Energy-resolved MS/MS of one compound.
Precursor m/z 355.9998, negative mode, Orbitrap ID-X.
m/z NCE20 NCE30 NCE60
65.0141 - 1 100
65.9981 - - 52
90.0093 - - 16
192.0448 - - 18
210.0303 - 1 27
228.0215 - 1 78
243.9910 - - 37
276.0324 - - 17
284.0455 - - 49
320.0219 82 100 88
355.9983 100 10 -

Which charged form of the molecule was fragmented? [M-H]-. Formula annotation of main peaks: 320.0219 C17H7ClN3O2-, 284.0455 C17H6N3O2-, 276.0324 C16H7ClN3-, 210.0303 C11H4N3O2-, 65.9981 C3NO-. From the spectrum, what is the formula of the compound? C17H9Cl2N3O2. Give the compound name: Ciliobrevin A. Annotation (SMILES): N#CC(=C(O)c1ccc(Cl)cc1Cl)c1nc2ccccc2c(=O)[nH]1.
